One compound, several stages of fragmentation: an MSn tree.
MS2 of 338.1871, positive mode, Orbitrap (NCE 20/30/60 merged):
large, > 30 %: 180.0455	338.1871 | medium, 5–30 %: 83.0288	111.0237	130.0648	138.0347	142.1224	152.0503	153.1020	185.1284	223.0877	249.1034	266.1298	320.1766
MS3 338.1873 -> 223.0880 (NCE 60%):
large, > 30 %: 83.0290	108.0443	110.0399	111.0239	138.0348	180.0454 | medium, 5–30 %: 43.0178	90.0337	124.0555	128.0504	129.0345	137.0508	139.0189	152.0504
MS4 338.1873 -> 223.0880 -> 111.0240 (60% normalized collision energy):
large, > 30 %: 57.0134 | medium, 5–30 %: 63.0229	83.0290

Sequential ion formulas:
C17H25FN3O3+ -(C6H13NO)-> C11H12FN2O2+
Q: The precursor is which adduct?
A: [M+H]+
Q: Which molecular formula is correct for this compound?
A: C17H24FN3O3
Q: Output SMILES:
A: CCC(CO)N1CCN(C(=O)c2cc(NC(C)=O)ccc2F)CC1
